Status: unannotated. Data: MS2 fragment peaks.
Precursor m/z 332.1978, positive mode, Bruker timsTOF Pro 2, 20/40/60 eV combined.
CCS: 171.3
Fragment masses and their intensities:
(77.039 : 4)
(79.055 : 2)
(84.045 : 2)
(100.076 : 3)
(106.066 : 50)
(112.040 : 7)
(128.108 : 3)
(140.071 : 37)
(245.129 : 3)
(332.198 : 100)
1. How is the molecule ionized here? [M+H]+
2. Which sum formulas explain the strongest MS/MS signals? 140.071 C7H10NO2+; 112.040 C5H6NO2+; 106.066 C7H8N+
3. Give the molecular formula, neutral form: C18H25N3O3
4. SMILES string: O=C(NCCCN1CCOCC1)C1CC(=O)N(c2ccccc2)C1
